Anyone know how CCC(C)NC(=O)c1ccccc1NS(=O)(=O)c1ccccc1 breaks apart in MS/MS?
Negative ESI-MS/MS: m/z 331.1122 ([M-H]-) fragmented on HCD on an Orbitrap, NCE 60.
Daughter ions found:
'41.9980': 2 = CNO-, '63.9619': 5 = O2S-, '91.0421': 28 = C6H5N-, '92.0499': 52 = C6H6N-, '93.0340': 16, '141.0008': 57 = C6H5O2S-, '155.0038': 7 = C6H5NO2S-, '156.0116': 4 = C6H6NO2S-, '166.0653': 25, '168.0810': 100, '191.1181': 10 = C11H15N2O-, '230.0271': 3 = C12H8NO2S-, '232.0428': 35 = C12H10NO2S-, '257.0381': 3 = C13H9N2O2S-, '275.0487': 5 = C13H11N2O3S-, '331.1113': 17 = C17H19N2O3S-
